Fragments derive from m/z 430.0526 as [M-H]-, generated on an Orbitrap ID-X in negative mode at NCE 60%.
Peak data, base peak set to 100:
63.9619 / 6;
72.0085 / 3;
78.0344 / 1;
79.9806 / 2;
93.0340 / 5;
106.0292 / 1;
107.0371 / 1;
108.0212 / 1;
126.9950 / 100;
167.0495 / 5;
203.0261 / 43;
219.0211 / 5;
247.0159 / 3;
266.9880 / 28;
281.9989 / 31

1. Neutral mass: 431.0594
2. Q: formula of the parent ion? C21H17ClNO5S-
3. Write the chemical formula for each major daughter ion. 281.9989 C12H9ClNO3S-, 266.9880 C12H8ClO3S-, 203.0261 C12H8ClO-, 167.0495 C12H7O-, 126.9950 C6H4ClO-, 93.0340 C6H5O-, 72.0085 C2H2NO2-, 63.9619 O2S-
4. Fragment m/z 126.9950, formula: C6H4ClO-
5. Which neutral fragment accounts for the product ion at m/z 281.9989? C9H8O2
6. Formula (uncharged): C21H18ClNO5S
7. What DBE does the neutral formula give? 13
8. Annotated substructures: carboxylic acid, sulfonamide, benzene ring, aryl chloride
9. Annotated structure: O=C(O)C(Cc1ccccc1)NS(=O)(=O)c1ccc(Oc2ccccc2Cl)cc1
